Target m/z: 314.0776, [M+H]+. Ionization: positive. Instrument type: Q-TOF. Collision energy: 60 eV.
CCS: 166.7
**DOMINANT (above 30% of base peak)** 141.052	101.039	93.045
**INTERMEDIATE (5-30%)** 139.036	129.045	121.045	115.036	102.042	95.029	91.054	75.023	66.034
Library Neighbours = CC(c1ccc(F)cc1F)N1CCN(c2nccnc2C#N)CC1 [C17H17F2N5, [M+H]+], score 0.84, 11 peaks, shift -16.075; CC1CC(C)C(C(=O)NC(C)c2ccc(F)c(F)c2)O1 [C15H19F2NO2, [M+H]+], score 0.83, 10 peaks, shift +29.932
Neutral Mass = 313.0697
Candidate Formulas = C13H13F2N3O2S (+2.1 ppm), C10H11F4N3O4 (+5.6 ppm), C12H15N3O5S (-9.3 ppm); 58 CHNOPSFCl formulas within 10 ppm
Formula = C13H13F2N3O2S
Fragments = 141.052 C8H7F2+, 139.036 C8H5F2+, 121.045 C8H6F+, 115.036 C6H5F2+, 101.039 C8H5+, 93.045 C5H5N2+, 91.054 C7H7+, 75.023 C6H3+
Diagnostic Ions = 91.054 = benzyl/tropylium
Groups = sulfonamide, benzene ring, pyridine, aryl fluoride
Smiles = CC(Nc1ncccc1S(N)(=O)=O)c1ccc(F)c(F)c1
